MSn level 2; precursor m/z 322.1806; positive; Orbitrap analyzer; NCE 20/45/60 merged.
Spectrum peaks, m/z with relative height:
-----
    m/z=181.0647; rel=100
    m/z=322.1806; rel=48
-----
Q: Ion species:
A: [M+H]+
Q: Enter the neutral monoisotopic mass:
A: 321.1729
Q: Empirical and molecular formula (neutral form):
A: C21H23NO2
Q: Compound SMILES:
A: CC1CC(C)CN(C(=O)C2c3ccccc3Oc3ccccc32)C1
